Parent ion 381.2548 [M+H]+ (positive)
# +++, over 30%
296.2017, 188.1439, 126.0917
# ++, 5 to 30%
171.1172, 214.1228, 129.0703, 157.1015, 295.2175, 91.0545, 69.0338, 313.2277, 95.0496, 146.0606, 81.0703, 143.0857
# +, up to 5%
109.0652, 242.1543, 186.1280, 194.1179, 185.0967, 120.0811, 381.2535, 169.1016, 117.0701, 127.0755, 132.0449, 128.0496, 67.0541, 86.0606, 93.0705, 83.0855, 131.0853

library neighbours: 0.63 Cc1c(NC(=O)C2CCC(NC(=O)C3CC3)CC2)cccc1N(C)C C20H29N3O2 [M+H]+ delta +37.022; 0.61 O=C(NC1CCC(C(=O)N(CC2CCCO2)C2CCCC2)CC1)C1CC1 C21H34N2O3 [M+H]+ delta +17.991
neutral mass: 380.2464
formula: C24H32N2O2
diagnostic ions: 91.0545 = benzyl/tropylium
smiles: O=C(NC1CCC(C(=O)N2CC(c3ccccc3)C3CCCC32)CC1)C1CC1
instrument: Bruker timsTOF Pro 2
collision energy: 40 eV
ccs: 199.1
